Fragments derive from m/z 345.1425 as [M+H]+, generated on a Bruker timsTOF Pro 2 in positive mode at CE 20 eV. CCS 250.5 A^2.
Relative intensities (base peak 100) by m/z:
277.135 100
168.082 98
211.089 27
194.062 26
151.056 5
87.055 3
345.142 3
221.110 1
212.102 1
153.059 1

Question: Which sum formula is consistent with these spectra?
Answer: C16H19F3N2O3
Question: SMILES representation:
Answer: O=C(NC1CCC(OC(F)F)C1)N1CCOc2cc(F)ccc2C1
